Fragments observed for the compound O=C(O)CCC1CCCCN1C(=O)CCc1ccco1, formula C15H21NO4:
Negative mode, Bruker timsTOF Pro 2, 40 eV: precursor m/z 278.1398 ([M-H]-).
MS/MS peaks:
95.0512,0.312 110.0991,0.055 138.0936,0.090 156.1025,1.000
CCS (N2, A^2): 170.4
